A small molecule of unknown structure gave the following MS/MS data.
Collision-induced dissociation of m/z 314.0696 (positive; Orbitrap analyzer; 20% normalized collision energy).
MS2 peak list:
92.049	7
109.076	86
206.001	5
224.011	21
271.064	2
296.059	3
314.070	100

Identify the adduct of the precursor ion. [M+H]+. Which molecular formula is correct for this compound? C16H12ClN3O2. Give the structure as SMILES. O=C(NCc1cccnc1)c1c[nH]c2ccc(Cl)cc2c1=O.
